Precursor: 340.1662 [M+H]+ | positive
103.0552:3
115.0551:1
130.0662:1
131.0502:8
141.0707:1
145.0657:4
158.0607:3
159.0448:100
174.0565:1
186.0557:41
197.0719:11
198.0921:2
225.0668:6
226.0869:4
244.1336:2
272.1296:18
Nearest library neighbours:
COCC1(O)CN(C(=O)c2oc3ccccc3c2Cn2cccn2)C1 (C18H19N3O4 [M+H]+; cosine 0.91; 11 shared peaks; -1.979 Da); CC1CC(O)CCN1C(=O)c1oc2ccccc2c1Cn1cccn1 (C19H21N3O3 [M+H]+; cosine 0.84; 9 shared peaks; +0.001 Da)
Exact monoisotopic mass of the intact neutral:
339.1583
Elemental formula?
C19H21N3O3
What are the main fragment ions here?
272.1296 C16H18NO3+, 197.0719 C12H9N2O+, 186.0557 C11H8NO2+, 159.0448 C10H7O2+, 131.0502 C9H7O+
Which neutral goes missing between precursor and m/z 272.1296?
C3H4N2
Rings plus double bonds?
11
Please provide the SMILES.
C1N(C(=O)c2oc3ccccc3c2Cn2cccn2)CC1(C)OCC
Which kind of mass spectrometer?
Bruker timsTOF Pro 2
CE:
40 eV
Collision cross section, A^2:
183.5
